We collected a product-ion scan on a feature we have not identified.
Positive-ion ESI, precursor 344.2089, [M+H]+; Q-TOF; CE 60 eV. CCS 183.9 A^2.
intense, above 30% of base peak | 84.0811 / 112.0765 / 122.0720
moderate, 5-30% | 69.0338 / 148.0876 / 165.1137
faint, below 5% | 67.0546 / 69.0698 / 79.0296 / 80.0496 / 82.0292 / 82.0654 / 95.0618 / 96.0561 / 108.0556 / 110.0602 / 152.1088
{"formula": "C18H25N5O2", "smiles": "O=C(C1CCCN(C(=O)C2CC2)C1)N1CCN(c2ncccn2)CC1", "name": "2-[4-(1-cyclopropanecarbonylpiperidine-3-carbonyl)piperazin-1-yl]pyrimidine"}
